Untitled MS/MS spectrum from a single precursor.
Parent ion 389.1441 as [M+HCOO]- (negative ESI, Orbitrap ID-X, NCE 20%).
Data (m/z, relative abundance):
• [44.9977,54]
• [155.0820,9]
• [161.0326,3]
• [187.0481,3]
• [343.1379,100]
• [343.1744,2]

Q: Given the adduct [M+HCOO]-, what is the neutral mass? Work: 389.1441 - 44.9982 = 344.1459 Da.
My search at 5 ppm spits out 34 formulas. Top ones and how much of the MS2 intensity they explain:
C15H19F3N4O2 -0.3 ppm, 99%
C13H16N10O2 +0.4 ppm, 99%
C10H25N4O7P -0.5 ppm, 99%
C12H20N6O6 +4.3 ppm, 99%
C10H22F2N6O3S +4.9 ppm, 99%
Peak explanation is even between C15H19F3N4O2 and C13H16N10O2. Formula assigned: C15H19F3N4O2 (-0.3 ppm, RDBE 7).
Product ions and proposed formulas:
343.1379 C15H18F3N4O2-, loss of formic acid from the adduct (CH2O2)
187.0481 C8H6F3N2-, loss of C8H14N2O4
155.0820 C7H11N2O2-, loss of C9H9F3N2O2
Final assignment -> N-(2-Methylpropyl)-3-oxo-4-[2-(trifluoromethyl)pyridin-4-yl]piperazine-1-carboxamide, C15H19F3N4O2, CC(C)CNC(=O)N1CCN(c2ccnc(C(F)(F)F)c2)C(=O)C1
